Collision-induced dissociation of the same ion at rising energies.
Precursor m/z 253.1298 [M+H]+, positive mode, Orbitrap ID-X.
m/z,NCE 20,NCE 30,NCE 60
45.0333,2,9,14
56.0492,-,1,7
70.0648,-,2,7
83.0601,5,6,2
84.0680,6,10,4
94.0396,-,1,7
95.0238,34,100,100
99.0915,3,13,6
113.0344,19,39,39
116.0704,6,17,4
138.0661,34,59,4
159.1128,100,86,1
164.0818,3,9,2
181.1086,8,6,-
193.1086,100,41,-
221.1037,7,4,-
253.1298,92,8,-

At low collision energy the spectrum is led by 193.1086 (C9H13N4O+); at high energy, 95.0238 (C4H3N2O+) takes over.
1. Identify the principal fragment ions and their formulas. 193.1086 C9H13N4O+, 159.1128 C7H15N2O2+, 138.0661 C6H8N3O+, 116.0704 C5H10NO2+, 99.0915 C5H11N2+, 95.0238 C4H3N2O+, 45.0333 C2H5O+
2. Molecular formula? C11H16N4O3
3. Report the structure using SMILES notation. COCC(=O)N1CCN(C(=O)c2ccn[nH]2)CC1
